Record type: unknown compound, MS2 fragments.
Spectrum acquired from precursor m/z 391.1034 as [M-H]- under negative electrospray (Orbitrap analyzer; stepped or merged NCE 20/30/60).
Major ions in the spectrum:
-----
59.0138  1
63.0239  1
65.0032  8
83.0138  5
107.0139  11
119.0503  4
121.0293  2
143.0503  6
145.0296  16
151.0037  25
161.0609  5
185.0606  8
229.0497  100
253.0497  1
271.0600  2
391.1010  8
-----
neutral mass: 392.1107
precursor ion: C19H19O9-
fragments: 229.0497 C13H9O4-, 185.0606 C12H9O2-, 151.0037 C7H3O4-, 107.0139 C6H3O2-, 83.0138 C4H3O2-, 65.0032 C4HO-
neutral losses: C6H10O5 (an anhydrohexose) to 229.0497
formula: C19H20O9
rdbe: 10
class: Carbohydrates and carbohydrate conjugates
np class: Polyketides / Phloroglucinols
groups: ketone; phenol; alcohol; glycoside; benzene ring
smiles: O=C(c1ccccc1)c1c(O)cc(O)cc1OC1OC(CO)C(O)C(O)C1O
name: garcimangosone D
